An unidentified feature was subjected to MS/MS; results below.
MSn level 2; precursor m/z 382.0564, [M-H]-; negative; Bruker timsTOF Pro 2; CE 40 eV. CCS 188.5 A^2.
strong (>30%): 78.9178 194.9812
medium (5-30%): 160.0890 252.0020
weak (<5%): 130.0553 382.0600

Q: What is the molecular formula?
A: C19H18BrN3O
Q: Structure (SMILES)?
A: c1cc(C2(C(=O)N(C)Cc3nc4ccccc4[nH]3)CC2)ccc1Br
Q: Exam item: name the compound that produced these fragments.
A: N-[(1H-1,3-benzodiazol-2-yl)methyl]-1-(4-bromophenyl)-N-methylcyclopropane-1-carboxamide
